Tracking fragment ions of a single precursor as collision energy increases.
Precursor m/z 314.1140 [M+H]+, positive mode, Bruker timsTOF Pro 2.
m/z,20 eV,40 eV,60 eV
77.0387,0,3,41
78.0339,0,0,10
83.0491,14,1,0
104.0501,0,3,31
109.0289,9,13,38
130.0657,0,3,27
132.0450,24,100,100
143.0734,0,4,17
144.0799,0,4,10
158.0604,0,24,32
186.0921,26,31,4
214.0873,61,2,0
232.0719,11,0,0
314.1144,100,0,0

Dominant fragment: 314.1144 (C16H16N3O4+) at low energy, 132.0450 (C8H6NO+) at high energy.
Formula: C16H15N3O4. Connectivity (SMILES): Cc1ccoc1C(=O)Nc1cccc(CN2C(=O)CNC2=O)c1. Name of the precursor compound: N-{3-[(2,5-dioxoimidazolidin-1-yl)methyl]phenyl}-3-methylfuran-2-carboxamide.
